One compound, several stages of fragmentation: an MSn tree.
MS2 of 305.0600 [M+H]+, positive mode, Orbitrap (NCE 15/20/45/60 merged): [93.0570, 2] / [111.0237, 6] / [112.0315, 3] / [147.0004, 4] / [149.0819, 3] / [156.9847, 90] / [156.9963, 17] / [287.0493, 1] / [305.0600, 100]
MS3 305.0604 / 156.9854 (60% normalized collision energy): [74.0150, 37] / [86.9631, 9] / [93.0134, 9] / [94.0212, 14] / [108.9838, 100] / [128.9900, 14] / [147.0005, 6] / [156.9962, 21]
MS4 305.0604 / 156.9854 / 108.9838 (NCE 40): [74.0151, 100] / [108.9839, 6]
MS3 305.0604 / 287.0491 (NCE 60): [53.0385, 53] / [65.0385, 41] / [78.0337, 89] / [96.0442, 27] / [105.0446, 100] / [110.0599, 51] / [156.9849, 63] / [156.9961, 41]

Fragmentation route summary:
C14H11ClFN4O+, minus C7H8N4 gives C7H3ClFO+, minus CHFO gives C6H2Cl+
C14H11ClFN4O+, minus H2O gives C14H9ClFN4+
- Based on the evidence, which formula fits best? C14H10ClFN4O
- Assigned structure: Cc1ccn2c(NC(=O)c3cc(F)ccc3Cl)nnc2c1
